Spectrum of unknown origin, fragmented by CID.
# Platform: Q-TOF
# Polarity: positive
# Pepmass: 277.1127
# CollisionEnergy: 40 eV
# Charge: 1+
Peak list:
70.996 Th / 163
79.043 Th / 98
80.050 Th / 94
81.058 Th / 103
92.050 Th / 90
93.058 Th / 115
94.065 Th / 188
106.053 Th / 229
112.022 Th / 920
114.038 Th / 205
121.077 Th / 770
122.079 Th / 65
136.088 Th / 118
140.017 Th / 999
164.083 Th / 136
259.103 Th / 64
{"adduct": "[M+H]+", "formula": "C13H16N4OS", "smiles": "Cc1nc(C)c(C(=O)Nc2ccc(N(C)C)cn2)s1"}
